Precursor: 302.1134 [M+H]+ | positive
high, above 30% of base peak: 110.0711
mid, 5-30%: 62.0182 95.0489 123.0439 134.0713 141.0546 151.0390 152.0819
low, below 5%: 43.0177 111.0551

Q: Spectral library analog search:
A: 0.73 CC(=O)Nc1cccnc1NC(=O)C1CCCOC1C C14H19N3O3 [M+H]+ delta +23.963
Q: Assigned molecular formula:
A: C15H15N3O4
Q: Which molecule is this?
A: 2-{[3-(acetylamino)-2-pyridinyl]oxy}-5-methoxybenzamide
Q: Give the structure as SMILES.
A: COc1ccc(Oc2ncccc2NC(C)=O)c(C(N)=O)c1
Q: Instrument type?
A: Orbitrap ID-X
Q: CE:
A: NCE 60%
